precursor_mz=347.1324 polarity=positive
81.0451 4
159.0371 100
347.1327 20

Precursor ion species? [M+H]+
Molecular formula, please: C17H16F2N4O2
Which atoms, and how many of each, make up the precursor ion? C17H17F2N4O2+
Which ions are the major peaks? 81.0451 C4H5N2+
In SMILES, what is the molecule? Cn1nc(-c2nc(-c3cccc4c3OC(C)(C)C4)no2)cc1C(F)F
Instrument: Bruker timsTOF Pro 2
Collision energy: 20/40/60 eV combined
CCS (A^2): 178.0
